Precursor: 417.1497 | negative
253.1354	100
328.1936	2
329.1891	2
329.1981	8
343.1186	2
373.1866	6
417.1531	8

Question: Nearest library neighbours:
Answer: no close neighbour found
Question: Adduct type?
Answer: [M+HCOO]-
Question: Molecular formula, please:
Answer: C20H24N2O3S
Question: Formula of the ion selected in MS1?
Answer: C21H25N2O5S-
Question: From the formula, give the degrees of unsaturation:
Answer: 10
Question: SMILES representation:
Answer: CC(CC(=O)N(Cc1cccnc1)C1CCS(=O)(=O)C1)c1ccccc1
Question: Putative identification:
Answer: N-(1,1-dioxo-1lambda6-thiolan-3-yl)-3-phenyl-N-[(pyridin-3-yl)methyl]butanamide
Question: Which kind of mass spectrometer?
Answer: Bruker timsTOF Pro 2
Question: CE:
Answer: 20 eV
Question: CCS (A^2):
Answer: 194.1
